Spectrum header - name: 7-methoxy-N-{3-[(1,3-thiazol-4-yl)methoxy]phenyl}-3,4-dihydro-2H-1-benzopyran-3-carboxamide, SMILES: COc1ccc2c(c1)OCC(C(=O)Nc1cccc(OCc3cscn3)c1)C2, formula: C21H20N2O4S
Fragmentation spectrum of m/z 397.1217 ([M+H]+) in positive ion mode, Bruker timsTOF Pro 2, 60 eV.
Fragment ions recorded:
strong (>30%): 98.0070 137.0608
medium (5-30%): 135.0817 70.9962 105.0707 163.0760 103.0551 161.0609
Collision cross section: 189.7
